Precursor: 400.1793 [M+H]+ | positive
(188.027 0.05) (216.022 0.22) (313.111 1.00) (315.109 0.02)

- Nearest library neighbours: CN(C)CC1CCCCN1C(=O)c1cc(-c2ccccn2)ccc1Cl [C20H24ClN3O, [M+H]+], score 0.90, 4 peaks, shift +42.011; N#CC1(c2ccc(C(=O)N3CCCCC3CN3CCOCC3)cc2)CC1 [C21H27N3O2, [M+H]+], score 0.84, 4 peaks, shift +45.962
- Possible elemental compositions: C22H26ClN3O2 (+1.7 ppm), C14H31Cl2N7S (-4.6 ppm), C11H26ClN9O5 (-6.3 ppm), C18H21F4N5O (+9.5 ppm); 87 CHNOPSFCl formulas within 10 ppm
- Molecular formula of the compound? C22H26ClN3O2
- Which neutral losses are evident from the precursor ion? C4H9NO (morpholine) to 313.111
- What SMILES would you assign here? O=C(c1cc(-c2ccccn2)ccc1Cl)N1CCCCC1CN1CCOCC1
- Which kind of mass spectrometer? Bruker timsTOF Pro 2
- Collision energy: 40 eV
- Collision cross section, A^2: 195.1
